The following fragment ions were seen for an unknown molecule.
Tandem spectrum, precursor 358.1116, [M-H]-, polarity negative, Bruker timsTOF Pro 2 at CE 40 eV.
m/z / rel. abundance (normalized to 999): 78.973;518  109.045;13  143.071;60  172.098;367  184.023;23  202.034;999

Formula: C16H22FNO5S
Smiles: Cc1ccc(CS(=O)(=O)NCC(C(=O)O)C2CCOCC2)cc1F
